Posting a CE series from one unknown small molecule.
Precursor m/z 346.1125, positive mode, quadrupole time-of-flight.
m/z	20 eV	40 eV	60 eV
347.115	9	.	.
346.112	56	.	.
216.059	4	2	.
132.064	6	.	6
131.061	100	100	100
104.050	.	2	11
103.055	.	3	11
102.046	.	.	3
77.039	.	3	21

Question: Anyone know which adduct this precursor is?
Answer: [M+H]+
Question: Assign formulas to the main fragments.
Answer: 103.055 C8H7+, 77.039 C6H5+
Question: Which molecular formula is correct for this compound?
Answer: C18H17ClFN3O
Question: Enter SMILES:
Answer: Fc1ccc(C2CN(Cc3ccc4cn[nH]c4c3)CCO2)c(Cl)c1
